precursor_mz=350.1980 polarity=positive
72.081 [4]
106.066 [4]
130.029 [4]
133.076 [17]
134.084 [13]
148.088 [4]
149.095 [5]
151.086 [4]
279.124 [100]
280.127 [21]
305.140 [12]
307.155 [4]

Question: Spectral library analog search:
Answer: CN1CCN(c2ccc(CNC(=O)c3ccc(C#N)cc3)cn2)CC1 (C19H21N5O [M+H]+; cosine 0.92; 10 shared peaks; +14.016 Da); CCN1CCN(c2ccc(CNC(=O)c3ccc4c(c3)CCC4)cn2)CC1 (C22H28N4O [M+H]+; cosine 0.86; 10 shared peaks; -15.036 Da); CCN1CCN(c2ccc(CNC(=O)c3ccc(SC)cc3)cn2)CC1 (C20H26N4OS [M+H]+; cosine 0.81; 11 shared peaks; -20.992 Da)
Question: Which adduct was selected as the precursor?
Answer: [M+H]+
Question: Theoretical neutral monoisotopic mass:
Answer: 349.1903
Question: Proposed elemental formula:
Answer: C20H23N5O
Question: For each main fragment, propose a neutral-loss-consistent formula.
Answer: 279.124 C16H15N4O+; 134.084 C8H10N2+; 133.076 C8H9N2+
Question: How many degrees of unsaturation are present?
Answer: 12
Question: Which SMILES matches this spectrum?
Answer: CCN1CCN(c2ccc(CNC(=O)c3ccc(C#N)cc3)cn2)CC1
Question: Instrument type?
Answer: Bruker timsTOF Pro 2
Question: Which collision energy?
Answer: 40 eV
Question: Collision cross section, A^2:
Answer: 196.4
